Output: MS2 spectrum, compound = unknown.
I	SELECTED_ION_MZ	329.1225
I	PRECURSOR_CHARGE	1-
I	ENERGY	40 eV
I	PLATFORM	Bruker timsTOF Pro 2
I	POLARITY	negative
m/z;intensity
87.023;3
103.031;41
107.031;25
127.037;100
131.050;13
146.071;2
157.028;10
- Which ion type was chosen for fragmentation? [M-H]-
- Molecular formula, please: C17H16F2N4O
- Elucidated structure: CN(CC(=O)NCCc1cc(F)cc(F)c1)c1ccc(C#N)cn1
